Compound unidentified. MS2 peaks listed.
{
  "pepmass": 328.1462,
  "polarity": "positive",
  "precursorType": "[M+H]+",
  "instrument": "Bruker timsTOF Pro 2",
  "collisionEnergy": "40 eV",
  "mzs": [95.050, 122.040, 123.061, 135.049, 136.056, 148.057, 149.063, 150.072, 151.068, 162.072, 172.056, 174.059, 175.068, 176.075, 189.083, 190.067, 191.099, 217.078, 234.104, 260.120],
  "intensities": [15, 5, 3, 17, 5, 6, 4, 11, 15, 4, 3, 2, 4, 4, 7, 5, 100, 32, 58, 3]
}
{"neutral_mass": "327.1383", "fragments": "234.104 C12H13FN3O+, 217.078 C12H10FN2O+, 191.099 C11H12FN2+, 189.083 C11H10FN2+, 176.075 C10H9FN2+, 175.068 C10H8FN2+, 172.056 C11H7FN+", "formula": "C18H18FN3O2", "rdbe": "11", "smiles": "Cc1nn(-c2ccc(F)cc2)c(C)c1C(=O)NC(C)c1ccco1"}
